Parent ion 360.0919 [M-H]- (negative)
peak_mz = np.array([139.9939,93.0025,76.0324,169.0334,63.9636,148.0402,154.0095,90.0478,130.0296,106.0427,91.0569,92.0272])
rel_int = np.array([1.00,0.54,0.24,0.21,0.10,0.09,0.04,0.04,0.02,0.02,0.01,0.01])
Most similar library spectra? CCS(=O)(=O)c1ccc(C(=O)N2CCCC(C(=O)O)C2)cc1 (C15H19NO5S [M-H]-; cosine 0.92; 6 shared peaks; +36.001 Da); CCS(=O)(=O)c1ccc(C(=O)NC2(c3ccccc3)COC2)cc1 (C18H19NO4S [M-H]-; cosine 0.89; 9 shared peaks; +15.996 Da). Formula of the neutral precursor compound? C18H19NO5S. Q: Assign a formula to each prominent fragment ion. 139.9939 C6H4O2S-, 93.0025 C2H5O2S-, 76.0324 C6H4-. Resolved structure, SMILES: CCS(=O)(=O)c1ccc(C(=O)N(CC(=O)O)Cc2ccccc2)cc1. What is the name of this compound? 2-{N-benzyl-1-[4-(ethanesulfonyl)phenyl]formamido}acetic acid. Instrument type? Bruker timsTOF Pro 2. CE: 60 eV. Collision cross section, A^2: 189.8.
